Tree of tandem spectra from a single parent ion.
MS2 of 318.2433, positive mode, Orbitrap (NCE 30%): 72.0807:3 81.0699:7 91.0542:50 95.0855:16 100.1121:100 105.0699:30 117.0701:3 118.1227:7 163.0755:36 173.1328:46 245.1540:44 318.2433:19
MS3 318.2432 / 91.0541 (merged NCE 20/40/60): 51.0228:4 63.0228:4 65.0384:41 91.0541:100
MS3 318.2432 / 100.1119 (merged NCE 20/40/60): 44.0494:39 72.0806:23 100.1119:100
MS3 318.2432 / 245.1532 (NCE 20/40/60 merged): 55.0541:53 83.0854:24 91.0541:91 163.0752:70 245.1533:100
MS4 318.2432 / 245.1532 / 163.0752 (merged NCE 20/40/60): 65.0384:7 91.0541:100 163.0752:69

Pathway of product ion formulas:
C20H32NO2+, minus C13H25NO2 gives C7H7+
C20H32NO2+, minus C14H18O2 gives C6H14N+
C20H32NO2+, minus C4H11N gives C16H21O2+, minus C6H10 gives C10H11O2+
Which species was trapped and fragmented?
[M+H]+
Anyone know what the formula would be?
C20H31NO2
Structure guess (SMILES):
CCN(CC)CCOC(=O)C(c1ccccc1)C1CCCCC1
Best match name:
drofenine
